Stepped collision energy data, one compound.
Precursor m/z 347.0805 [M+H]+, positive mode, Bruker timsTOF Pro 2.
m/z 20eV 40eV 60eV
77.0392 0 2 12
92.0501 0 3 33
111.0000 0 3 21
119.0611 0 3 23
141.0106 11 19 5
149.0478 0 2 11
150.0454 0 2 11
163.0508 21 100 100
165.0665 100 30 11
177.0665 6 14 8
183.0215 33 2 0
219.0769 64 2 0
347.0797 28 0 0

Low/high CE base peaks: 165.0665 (C8H9N2O2+) / 163.0508 (C8H7N2O2+).
Peak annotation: 219.0769 C11H11N2O3+, 183.0215 C9H8ClO2+, 177.0665 C9H9N2O2+, 165.0665 C8H9N2O2+, 163.0508 C8H7N2O2+, 141.0106 C7H6ClO+, 119.0611 C7H7N2+, 111.0000 C6H4Cl+
Which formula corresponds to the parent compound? C17H15ClN2O4
Report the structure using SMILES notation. Cn1c(=O)oc2cc(NC(=O)CCOc3ccccc3Cl)ccc21
